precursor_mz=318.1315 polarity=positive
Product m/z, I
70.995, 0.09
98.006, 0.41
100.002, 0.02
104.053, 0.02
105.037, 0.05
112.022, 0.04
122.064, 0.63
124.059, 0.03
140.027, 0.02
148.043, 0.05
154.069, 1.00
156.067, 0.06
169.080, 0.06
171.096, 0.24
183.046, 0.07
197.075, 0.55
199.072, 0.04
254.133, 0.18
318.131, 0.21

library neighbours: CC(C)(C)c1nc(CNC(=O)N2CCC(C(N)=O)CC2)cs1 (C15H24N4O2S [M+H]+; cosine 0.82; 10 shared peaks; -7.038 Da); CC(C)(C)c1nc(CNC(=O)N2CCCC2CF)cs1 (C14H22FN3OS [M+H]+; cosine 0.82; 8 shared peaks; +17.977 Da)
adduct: [M+H]+
formula: C13H23N3O2S2
precursor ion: C13H24N3O2S2+
smiles: CC(CS(C)=O)NC(=O)NCc1csc(C(C)(C)C)n1
name: 1-[(2-tert-butyl-1,3-thiazol-4-yl)methyl]-3-(1-methanesulfinylpropan-2-yl)urea
instrument: Bruker timsTOF Pro 2
collision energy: 20/40/60 eV combined
ccs: 172.7
